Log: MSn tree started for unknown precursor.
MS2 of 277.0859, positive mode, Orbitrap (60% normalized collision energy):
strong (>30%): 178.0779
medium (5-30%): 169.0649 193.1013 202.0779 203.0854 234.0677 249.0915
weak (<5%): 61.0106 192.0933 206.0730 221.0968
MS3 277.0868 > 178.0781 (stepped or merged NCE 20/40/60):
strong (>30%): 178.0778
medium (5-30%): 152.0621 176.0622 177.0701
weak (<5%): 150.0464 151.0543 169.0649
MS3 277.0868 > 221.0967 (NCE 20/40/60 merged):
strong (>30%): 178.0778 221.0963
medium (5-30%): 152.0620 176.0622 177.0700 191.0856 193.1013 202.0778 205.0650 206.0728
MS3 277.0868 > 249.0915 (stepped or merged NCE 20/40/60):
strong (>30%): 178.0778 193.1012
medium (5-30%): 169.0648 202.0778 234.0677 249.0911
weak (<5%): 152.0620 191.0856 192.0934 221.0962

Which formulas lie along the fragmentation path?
C18H13O3+ -(C4H3O3)-> C14H10+
C18H13O3+ -(C2O2)-> C16H13O+
C18H13O3+ -(CO)-> C17H13O2+
{"adduct": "[M+H]+", "formula": "C18H12O3", "smiles": "c1cc2c(c3cccc(C)c13)C(=O)C(=O)c1c(C)coc1-2", "name": "Tanshinone I", "main_family": "Lamiaceae"}
